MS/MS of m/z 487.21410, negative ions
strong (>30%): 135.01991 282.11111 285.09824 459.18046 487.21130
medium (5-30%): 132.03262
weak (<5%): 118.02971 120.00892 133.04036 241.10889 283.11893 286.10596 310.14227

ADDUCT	[M-H]-
FORMULA	C23H32N6O4S
NEUTRAL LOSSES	C2H4 (ethylene) to 459.18046
CLASS	Benzenesulfonamides
GROUPS	tertiary amine; sulfonamide; benzene ring; piperazine; imidazole
SMILES	CCCc1nc(C)c2c(=O)nc(-c3cc(S(=O)(=O)N4CCN(CC)CC4)ccc3OCC)[nH]n12
INSTRUMENT	Orbitrap ID-X, MSn scans merged into one pseudo-MS2
COLLISION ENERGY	merged NCE 20/40/45/60
